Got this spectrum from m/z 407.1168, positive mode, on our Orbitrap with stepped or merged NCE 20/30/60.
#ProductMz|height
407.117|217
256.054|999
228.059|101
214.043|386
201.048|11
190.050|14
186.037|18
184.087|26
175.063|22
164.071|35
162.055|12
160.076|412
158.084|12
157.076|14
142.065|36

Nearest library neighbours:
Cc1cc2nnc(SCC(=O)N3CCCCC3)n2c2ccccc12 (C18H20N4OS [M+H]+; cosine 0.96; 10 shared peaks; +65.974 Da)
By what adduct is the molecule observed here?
[M+H]+
What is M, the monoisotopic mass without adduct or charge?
406.1100
Which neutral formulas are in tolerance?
C21H18N4O3S (-1.1 ppm), C21H24ClO4P (-1.4 ppm), C14H21ClFN6O3P (+2.4 ppm), C12H26N2O9S2 (+3.8 ppm), C21H15FN4O4 (+4.4 ppm); 98 CHNOPSFCl formulas within 5 ppm
Empirical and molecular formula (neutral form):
C21H18N4O3S
Precursor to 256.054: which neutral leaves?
C8H9NO2
2D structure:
Cc1cc2nnc(SCC(=O)Nc3ccc4c(c3)OCCO4)n2c2ccccc12
